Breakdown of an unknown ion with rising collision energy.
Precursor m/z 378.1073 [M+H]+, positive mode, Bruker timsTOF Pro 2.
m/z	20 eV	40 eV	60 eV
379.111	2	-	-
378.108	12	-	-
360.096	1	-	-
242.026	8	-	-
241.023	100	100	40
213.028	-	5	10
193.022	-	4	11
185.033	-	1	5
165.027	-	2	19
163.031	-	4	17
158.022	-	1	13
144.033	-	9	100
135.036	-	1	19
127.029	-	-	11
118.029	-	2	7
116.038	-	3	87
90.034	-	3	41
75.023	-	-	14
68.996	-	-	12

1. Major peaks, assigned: 241.023 C10H4F3N2O2+, 127.029 C8H3N2+, 75.023 C6H3+, 68.996 CF3+
2. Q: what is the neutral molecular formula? C18H14F3N3O3
3. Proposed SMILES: COc1ccc(C)cc1NC(=O)c1ccc(-c2noc(C(F)(F)F)n2)cc1
